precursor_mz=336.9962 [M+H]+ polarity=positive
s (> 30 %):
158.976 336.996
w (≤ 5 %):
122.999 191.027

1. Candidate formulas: C14H10ClN2O2PS (0.0 ppm), C13H3ClF6N2 (+0.1 ppm), C15H10Cl2N2OS (-0.5 ppm), C12H13ClO5S2 (-1.1 ppm), C16H5ClN4OS (+5.0 ppm); 56 CHNOPSFCl formulas within 5 ppm
2. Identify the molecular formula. C15H10Cl2N2OS
3. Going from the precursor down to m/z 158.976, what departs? C8H6N2OS
4. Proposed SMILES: O=c1ccc(-c2cccs2)nn1Cc1ccc(Cl)c(Cl)c1
5. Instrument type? Orbitrap ID-X
6. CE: NCE 20/30/60 merged
